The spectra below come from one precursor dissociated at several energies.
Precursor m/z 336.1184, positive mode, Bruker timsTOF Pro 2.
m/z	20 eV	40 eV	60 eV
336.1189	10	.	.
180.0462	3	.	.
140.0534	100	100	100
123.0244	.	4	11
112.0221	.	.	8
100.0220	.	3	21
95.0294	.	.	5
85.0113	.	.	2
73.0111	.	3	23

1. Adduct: [M+H]+
2. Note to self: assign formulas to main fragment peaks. 140.0534 C7H10NS+; 123.0244 C7H4FO+; 100.0220 C4H6NS+
3. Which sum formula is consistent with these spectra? C16H18FN3O2S
4. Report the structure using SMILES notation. Cc1cnc(C(C)(C)NC(=O)CNC(=O)c2cccc(F)c2)s1
